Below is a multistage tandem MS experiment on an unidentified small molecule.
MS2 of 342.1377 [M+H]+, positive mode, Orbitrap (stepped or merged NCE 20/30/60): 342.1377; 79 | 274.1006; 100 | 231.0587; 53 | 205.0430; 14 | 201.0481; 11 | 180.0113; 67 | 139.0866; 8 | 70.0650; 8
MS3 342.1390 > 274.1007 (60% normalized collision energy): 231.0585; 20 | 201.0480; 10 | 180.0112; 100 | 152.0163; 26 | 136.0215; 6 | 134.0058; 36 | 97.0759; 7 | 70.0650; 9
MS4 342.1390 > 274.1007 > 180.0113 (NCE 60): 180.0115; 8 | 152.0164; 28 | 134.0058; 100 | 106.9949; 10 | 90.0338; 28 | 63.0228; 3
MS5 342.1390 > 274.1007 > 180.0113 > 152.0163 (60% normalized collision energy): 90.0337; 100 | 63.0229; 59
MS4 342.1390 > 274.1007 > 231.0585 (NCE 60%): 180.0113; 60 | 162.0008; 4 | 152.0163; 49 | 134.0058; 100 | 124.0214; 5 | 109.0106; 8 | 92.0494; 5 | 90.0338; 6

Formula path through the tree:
C17H20N5OS+ -(C3H4N2)-> C14H16N3OS+ -(C2H5N)-> C12H11N2OS+
- Molecular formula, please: C17H19N5OS
- Structure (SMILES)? O=C(c1nc2ccccc2s1)N1CCN(CCn2cccn2)CC1
- Which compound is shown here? (4-(2-(1H-pyrazol-1-yl)ethyl)piperazin-1-yl)(benzo)d(thiazol-2-yl)methanone
